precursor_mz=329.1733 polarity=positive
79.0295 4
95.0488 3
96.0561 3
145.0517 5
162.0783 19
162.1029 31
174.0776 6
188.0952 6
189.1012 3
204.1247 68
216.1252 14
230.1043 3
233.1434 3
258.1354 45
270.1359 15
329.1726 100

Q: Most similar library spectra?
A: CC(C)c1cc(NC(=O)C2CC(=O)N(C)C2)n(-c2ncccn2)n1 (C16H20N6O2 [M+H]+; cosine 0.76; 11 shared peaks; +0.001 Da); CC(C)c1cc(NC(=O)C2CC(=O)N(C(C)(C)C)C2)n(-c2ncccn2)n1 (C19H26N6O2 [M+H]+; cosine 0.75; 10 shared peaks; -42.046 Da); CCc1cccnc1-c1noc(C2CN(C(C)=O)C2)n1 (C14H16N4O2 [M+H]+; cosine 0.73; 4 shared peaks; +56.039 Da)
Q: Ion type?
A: [M+H]+
Q: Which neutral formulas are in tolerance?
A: C18H23F3O2 (+3.1 ppm), C16H20N6O2 (+3.8 ppm), C13H26F2N2O3S (+8.5 ppm); 41 CHNOPSFCl formulas within 10 ppm
Q: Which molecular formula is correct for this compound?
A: C16H20N6O2
Q: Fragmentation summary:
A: 258.1354 C13H16N5O+, 204.1247 C10H14N5+, 162.1029 C9H12N3+
Q: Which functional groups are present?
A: amide, pyrazole, pyrimidine
Q: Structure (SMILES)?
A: CC(=O)N1CC(C(=O)Nc2cc(C(C)C)nn2-c2ncccn2)C1
Q: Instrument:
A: Bruker timsTOF Pro 2
Q: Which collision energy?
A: 20/40/60 eV combined
Q: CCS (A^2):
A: 177.5
